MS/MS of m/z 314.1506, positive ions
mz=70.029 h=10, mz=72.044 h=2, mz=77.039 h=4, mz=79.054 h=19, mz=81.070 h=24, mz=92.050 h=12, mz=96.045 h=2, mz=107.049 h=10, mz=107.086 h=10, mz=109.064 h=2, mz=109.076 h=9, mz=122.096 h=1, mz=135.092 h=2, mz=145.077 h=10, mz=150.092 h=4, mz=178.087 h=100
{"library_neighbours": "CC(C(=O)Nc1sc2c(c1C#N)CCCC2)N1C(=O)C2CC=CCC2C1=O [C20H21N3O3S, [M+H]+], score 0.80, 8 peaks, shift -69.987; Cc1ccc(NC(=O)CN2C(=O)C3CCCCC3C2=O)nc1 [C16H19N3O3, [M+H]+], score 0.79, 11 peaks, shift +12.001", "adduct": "[M+H]+", "formula": "C17H19N3O3", "precursor_ion": "C17H20N3O3+", "fragments": "178.087 C10H12NO2+, 145.077 C9H9N2+, 92.050 C6H6N+, 81.070 C6H9+, 79.054 C6H7+", "smiles": "CC(C(=O)NCc1ccccn1)N1C(=O)C2CC=CCC2C1=O", "instrument": "Bruker timsTOF Pro 2", "collision_energy": "40 eV", "ccs": "169.3"}
